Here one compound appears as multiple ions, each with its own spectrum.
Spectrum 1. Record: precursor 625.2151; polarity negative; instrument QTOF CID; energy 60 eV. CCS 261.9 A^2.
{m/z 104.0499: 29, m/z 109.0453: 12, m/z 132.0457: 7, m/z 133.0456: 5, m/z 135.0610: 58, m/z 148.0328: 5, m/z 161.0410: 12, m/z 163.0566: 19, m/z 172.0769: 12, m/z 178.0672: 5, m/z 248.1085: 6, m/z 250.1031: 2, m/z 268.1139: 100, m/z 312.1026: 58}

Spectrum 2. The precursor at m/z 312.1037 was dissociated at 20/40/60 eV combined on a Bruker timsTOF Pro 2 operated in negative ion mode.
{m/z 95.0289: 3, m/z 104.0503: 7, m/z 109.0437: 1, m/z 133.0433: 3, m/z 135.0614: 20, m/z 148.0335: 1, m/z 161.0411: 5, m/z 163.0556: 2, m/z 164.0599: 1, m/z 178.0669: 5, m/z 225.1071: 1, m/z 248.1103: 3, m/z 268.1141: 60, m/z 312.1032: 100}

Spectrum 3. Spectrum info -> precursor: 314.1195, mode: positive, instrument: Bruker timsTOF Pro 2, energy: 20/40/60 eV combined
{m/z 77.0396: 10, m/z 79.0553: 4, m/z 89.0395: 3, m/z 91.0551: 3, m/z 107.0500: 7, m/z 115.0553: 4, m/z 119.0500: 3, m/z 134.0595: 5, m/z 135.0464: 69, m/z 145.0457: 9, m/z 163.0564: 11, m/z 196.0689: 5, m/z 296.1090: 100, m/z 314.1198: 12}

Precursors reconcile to 313.1112 from 625.2151 as [2M-H]-; 313.1110 from 312.1037 as [M-H]-; 313.1122 from 314.1195 as [M+H]+.
Q: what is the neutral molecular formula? C18H16FNO3
Fragment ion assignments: from the [M+H]+ precursor, 296.1090 C18H15FNO2+, 163.0564 C10H8FO+, 145.0457 C10H6F+, 134.0595 C8H8NO+
Give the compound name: 3-({[2-(4-fluorophenyl)cyclopropyl]formamido}methyl)benzoic acid
Assigned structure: c1c(CNC(=O)C2CC2c2ccc(F)cc2)cccc1C(=O)O
